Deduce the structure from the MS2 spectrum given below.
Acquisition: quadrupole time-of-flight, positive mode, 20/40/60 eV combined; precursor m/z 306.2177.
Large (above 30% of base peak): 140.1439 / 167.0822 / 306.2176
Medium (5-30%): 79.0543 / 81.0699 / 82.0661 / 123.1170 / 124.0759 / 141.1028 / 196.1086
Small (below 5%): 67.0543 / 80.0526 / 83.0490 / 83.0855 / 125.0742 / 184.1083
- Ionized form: [M+H]+
- What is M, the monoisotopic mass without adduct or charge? 305.2103
- Which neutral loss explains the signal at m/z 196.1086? C8H14
- Provide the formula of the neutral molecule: C17H27N3O2
- Which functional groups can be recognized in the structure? urea
- Enter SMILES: C1(C2CC2NC(=O)NCCc2c(C)noc2C)CCCCC1
